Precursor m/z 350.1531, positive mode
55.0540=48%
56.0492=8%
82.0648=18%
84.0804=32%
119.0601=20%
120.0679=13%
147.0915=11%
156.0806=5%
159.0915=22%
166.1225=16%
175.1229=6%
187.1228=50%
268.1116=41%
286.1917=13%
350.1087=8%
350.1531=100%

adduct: [M+H]+
candidate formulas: C17H23N3O3S (-0.5 ppm), C11H22F3N3O6 (-0.7 ppm), C17H20F5NO (-2.0 ppm), C17H21ClFN5 (-3.2 ppm); 31 CHNOPSFCl formulas within 5 ppm
formula: C17H23N3O3S
fragments: 268.1116 C12H18N3O2S+, 187.1228 C12H15N2+, 166.1225 C10H16NO+, 159.0915 C10H11N2+, 119.0601 C7H7N2+, 84.0804 C5H10N+, 82.0648 C5H8N+, 55.0540 C4H7+
diagnostic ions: 84.0804 = tetrahydropyridinium (piperidine type)
smiles: CN1c2ccccc2N(C2CCN(C(=O)C3CCC3)CC2)S1(=O)=O
instrument: Orbitrap ID-X
collision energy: merged NCE 15/20/30/60
